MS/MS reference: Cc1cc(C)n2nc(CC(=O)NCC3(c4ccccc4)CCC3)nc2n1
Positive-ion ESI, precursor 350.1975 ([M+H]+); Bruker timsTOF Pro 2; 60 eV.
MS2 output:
91.055 1.00 <C7H7+>, 107.061 0.56, 115.055 0.09 <C9H7+>, 117.070 0.06 <C9H9+>, 125.071 0.03, 133.064 0.03, 134.072 0.37, 161.083 0.66 <C8H9N4+>, 188.094 0.06 <C9H10N5+>, 189.078 0.19 <C9H9N4O+>
Ion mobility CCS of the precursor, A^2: 186.9
